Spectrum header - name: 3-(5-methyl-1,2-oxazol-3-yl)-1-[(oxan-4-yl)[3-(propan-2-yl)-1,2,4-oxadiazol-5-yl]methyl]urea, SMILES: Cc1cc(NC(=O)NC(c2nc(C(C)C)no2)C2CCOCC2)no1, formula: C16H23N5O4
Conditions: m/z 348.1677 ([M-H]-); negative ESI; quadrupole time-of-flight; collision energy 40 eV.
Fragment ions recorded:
**above 30% of base peak** 82.030,139.039,181.062,194.093
**5-30%** 139.044,152.047,236.104
**below 5%** 97.041,219.076
CCS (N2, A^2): 192.4
